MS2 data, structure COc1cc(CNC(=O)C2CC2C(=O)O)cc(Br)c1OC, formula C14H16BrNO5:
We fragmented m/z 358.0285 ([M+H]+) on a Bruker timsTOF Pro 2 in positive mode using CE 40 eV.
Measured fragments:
**ABUNDANT [above 30% of base peak]** 228.986 [C9H10BrO2+]
**LESS ABUNDANT [5-30%]** 77.039 [C6H5+]; 79.054; 107.049 [C7H7O+]; 120.021; 135.044 [C8H7O2+]
